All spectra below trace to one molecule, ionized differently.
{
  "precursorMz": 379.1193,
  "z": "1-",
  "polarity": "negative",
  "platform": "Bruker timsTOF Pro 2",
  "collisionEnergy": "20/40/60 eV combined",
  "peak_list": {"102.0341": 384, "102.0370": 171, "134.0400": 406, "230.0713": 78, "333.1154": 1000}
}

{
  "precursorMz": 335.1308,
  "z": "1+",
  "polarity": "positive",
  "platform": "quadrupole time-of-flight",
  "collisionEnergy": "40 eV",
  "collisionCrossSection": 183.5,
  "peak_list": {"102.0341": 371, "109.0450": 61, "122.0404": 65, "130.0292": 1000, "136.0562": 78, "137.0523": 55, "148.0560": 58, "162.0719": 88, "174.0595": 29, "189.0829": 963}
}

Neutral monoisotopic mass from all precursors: 334.1211 from 379.1193 as [M+HCOO]-, 334.1235 from 335.1308 as [M+H]+.
FORMULA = C19H15FN4O
FRAGMENTS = from the [M+H]+ precursor, 189.0829 C11H10FN2+; 130.0292 C8H4NO+; 109.0450 C7H6F+; 102.0341 C7H4N+
SMILES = n1(-c2ccc(F)cc2)ccc(CCNC(=O)c2ccc(C#N)cc2)n1
